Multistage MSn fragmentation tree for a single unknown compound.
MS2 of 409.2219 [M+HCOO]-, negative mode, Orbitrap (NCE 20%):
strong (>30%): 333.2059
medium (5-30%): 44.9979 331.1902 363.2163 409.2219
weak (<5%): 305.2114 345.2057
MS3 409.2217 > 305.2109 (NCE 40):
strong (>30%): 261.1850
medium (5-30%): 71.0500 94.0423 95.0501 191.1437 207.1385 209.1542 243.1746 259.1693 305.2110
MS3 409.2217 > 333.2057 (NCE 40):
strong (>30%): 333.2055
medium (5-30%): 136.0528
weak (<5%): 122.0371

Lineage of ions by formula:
C22H33O7- -(C3H4O4)-> C19H29O3-
C22H33O7- -(C2H4O3)-> C20H29O4-
Q: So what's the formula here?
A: C21H32O5
Q: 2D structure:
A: CC12CCC(O)CC1CCC1C2C(=O)CC2(C)C1CCC2(O)C(=O)CO
Q: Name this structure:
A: Tetrahydrocortisone
